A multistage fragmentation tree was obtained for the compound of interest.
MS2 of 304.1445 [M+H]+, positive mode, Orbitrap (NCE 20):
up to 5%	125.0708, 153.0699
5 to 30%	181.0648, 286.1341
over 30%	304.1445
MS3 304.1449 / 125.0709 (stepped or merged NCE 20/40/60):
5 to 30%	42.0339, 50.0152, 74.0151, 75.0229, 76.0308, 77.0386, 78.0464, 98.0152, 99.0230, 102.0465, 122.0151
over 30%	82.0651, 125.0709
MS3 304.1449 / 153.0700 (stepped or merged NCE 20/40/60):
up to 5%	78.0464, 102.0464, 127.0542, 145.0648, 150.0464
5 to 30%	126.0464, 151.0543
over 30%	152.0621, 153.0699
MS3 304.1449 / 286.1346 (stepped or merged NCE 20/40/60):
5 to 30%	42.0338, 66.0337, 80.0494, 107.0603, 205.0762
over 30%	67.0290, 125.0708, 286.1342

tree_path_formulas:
C19H18N3O+, minus C7H9N3O gives C12H9+
C19H18N3O+, minus H2O gives C19H16N3+
{"formula": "C19H17N3O", "smiles": "Cc1cc(C)nc(NC(=O)c2ccc(-c3ccccc3)cc2)n1"}
